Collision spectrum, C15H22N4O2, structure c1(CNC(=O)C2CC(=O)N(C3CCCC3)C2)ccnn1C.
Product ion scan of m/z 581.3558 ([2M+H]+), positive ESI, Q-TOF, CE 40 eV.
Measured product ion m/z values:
30-100% | 223.1199 [C10H15N4O2+],291.1825 [C15H23N4O2+]
5-30% | 95.0605 [C5H7N2+],98.0970 [C6H12N+],194.0934 [C9H12N3O2+]
